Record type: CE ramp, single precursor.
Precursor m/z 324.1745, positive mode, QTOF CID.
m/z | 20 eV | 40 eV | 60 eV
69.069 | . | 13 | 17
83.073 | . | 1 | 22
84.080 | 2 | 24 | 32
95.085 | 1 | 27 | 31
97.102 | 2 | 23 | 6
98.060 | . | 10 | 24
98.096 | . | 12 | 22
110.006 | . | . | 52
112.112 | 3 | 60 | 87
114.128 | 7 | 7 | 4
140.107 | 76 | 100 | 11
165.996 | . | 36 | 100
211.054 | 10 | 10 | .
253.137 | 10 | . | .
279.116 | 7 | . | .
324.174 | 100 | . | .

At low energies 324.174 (C16H26N3O2S+) dominates the spectrum; 165.996 (C7H4NO2S+) does so at high energies.
adduct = [M+H]+
fragments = 211.054 C9H11N2O2S+; 165.996 C7H4NO2S+; 140.107 C8H14NO+; 112.112 C7H14N+; 110.006 C5H4NS+; 98.096 C6H12N+; 98.060 C5H8NO+; 97.102 C7H13+
formula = C16H25N3O2S
smiles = CCNC(=O)c1cc(NC(=O)N2CCCCCCC2)c(C)s1
name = N-[5-(ethylcarbamoyl)-2-methylthiophen-3-yl]azocane-1-carboxamide
